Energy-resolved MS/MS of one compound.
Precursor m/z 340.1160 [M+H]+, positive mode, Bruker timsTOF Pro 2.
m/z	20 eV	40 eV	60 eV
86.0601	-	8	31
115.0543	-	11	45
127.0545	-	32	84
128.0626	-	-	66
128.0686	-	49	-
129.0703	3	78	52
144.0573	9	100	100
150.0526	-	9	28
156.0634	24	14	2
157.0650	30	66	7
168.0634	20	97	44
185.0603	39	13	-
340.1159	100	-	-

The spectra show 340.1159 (C17H17F3NO3+) as the strongest signal at low energy, with 144.0573 (C10H8O+) taking its place at high energy.
1. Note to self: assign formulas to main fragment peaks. 168.0634 C6H9F3NO+, 157.0650 C11H9O+, 156.0634 C5H9F3NO+, 150.0526 C6H7F3N+, 144.0573 C10H8O+, 129.0703 C10H9+, 128.0686 C4H9F3N+, 128.0626 C10H8+
2. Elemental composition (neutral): C17H16F3NO3
3. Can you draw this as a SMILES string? O(CC(=O)N1CCC(O)(C(F)(F)F)C1)c1ccc2ccccc2c1
